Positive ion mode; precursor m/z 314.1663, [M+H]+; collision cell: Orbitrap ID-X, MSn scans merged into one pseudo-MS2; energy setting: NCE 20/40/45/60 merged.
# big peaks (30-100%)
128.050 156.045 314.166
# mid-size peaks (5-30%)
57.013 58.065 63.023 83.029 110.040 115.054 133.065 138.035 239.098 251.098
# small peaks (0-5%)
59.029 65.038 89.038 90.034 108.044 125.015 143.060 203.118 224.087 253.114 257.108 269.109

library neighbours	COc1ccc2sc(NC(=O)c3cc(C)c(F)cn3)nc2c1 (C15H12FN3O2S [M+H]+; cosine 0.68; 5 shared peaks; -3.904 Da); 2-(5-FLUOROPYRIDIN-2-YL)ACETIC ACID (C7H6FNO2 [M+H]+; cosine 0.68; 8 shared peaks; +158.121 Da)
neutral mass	313.1590
candidate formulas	C18H20FN3O (-0.1 ppm), C12H28ClN3O2S (-0.2 ppm), C20H24ClN (-2.2 ppm); 13 CHNOPSFCl formulas within 5 ppm
formula	C18H20FN3O
groups	amide; tertiary amine; benzene ring; pyridine; aryl fluoride
smiles	CCN1CCc2c(cccc2NC(=O)c2ccc(F)c(C)n2)C1
